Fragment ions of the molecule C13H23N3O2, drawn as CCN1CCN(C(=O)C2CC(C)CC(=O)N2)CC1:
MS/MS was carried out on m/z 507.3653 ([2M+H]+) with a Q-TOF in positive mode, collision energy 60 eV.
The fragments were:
254.188  35
211.145  3
209.128  5
183.114  3
138.091  3
115.123  91
113.107  4
112.076  100
100.077  5
72.080  2
69.033  8
CCS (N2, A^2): 227.5
